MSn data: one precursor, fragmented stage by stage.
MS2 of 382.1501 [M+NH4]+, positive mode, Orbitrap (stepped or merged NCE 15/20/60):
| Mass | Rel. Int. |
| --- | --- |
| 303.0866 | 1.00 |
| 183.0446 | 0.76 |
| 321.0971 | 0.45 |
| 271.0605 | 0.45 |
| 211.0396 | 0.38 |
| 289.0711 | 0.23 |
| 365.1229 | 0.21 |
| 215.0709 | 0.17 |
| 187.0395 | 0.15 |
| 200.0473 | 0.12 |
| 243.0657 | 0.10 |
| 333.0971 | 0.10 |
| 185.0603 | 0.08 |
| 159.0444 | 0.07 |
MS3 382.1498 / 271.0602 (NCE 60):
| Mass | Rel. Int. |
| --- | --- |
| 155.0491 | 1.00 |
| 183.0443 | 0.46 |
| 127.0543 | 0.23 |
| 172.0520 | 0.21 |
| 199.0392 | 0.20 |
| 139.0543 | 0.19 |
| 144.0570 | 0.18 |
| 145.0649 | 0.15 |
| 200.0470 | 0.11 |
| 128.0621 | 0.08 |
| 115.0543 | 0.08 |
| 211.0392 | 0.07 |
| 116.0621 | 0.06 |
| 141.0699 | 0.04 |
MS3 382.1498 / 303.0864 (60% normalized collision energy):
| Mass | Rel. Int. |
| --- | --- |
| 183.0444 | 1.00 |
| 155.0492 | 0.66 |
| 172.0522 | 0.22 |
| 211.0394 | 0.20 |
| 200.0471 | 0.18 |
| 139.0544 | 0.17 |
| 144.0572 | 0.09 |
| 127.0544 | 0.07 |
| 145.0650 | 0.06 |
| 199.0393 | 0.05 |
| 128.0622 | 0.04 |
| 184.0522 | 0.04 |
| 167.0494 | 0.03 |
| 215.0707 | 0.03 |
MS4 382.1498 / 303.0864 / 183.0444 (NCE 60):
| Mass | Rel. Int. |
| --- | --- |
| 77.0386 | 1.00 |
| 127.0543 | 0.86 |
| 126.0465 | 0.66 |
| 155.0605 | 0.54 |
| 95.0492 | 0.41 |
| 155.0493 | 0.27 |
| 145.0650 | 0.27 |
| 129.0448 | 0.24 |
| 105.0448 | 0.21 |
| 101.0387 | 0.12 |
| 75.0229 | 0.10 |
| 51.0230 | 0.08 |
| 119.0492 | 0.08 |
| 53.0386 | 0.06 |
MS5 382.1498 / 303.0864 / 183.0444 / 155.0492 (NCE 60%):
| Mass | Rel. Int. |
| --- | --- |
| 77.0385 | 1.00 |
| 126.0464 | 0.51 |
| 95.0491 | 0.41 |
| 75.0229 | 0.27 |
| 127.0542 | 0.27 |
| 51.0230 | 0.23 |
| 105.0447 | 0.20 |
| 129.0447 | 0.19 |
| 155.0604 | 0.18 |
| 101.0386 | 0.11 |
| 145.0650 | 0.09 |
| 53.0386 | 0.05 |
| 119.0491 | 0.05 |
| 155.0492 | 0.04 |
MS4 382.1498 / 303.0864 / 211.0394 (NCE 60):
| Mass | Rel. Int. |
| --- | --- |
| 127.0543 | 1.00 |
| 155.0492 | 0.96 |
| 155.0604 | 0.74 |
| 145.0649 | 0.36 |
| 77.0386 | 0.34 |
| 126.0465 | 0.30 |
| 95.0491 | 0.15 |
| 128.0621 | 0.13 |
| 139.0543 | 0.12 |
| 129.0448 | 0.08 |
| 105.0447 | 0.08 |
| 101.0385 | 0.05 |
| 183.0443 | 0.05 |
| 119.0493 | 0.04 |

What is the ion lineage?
C18H24NO8+, minus C3H13NO3 gives C15H11O5+
C18H24NO8+, minus C2H9NO2 gives C16H15O6+, minus C4H8O4 gives C12H7O2+, minus CO gives C11H7O+
C18H24NO8+, minus C2H9NO2 gives C16H15O6+, minus C3H8O3 gives C13H7O3+
Formula	C18H20O8
Smiles	COC(=O)CC1CC2(C(=O)c3c(O)cccc3C2(O)C(=O)OC)C(C)O1
